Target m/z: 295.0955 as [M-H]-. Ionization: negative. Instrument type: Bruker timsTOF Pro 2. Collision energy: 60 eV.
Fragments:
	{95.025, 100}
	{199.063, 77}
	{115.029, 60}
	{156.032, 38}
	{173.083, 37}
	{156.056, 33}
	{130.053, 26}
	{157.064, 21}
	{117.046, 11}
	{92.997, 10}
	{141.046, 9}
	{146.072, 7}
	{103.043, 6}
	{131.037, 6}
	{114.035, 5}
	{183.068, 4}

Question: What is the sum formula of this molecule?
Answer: C14H12N6O2
Question: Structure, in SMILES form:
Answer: Cc1nc(-c2cccc(NC(=O)c3ccc(=O)[nH]n3)c2)n[nH]1
